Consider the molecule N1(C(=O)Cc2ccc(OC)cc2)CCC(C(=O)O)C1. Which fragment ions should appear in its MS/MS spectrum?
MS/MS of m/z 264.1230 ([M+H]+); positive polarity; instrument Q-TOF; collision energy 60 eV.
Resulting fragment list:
# S (30-100%)
78.047,91.055,121.066
# M (5-30%)
77.039
# W (0-5%)
70.066,93.035,98.062
Collision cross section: 160.4
